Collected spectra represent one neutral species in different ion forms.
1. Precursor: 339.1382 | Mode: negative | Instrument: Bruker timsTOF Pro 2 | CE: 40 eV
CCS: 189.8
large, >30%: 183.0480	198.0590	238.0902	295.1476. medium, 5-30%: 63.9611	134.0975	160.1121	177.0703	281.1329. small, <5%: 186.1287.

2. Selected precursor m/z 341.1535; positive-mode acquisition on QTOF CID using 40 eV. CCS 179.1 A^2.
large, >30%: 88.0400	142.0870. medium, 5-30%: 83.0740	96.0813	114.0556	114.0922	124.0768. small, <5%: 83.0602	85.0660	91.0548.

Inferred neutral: 340.1455 from 339.1382 as [M-H]-, 340.1462 from 341.1535 as [M+H]+
Formula	C16H24N2O4S
Fragments	from the [M+H]+ precursor, 142.0870 C7H12NO2+, 114.0556 C5H8NO2+, 96.0813 C6H10N+, 88.0400 C3H6NO2+, 83.0740 C5H9N+
Smiles	CCCc1ccccc1S(=O)(=O)NC1CCN(CC(=O)O)CC1
